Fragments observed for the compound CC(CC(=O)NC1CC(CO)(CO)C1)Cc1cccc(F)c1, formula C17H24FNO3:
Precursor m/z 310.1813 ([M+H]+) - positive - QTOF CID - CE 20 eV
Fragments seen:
  79.054 = 21.9
  96.081 = 24.2
  97.065 = 27.7
  132.102 = 86.4
  179.087 = 100.0
  196.113 = 58.3
  292.171 = 28.9
  310.181 = 61.5
